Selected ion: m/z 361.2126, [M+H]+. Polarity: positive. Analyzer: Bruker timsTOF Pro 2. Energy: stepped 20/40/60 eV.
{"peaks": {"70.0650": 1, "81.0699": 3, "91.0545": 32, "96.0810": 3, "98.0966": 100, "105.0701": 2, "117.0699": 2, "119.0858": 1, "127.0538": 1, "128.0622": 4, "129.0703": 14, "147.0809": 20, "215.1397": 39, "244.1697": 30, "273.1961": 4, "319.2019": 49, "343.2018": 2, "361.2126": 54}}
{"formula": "C20H28N2O4", "fragments": "319.2019 C18H27N2O3+; 273.1961 C17H25N2O+; 244.1697 C16H22NO+; 215.1397 C10H19N2O3+; 147.0809 C10H11O+; 129.0703 C10H9+; 98.0966 C6H12N+; 91.0545 C7H7+", "rdbe": "8", "groups": "carboxylic acid; amide; benzene ring", "smiles": "CC(=O)N(CC(=O)O)C1CCCN(C(=O)CCCc2ccccc2)CC1"}
